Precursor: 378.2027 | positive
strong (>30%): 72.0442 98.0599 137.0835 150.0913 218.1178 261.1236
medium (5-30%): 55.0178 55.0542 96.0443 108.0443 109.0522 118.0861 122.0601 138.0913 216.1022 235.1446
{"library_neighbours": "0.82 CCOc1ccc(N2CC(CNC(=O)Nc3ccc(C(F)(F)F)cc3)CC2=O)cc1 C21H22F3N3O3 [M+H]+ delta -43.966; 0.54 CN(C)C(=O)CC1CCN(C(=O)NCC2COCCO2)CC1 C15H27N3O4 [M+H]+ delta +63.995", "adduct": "[M+H]+", "neutral_mass": "377.1951", "formula": "C19H27N3O5", "fragments": "261.1236 C14H17N2O3+; 218.1178 C13H16NO2+; 137.0835 C8H11NO+; 98.0599 C5H8NO+; 72.0442 C3H6NO+", "groups": "ester, lactam, urea, benzene ring", "smiles": "CCOC(=O)CCNC(=O)NCC1CC(=O)N(c2ccc(OCC)cc2)C1", "instrument": "Orbitrap ID-X", "collision_energy": "NCE 60"}
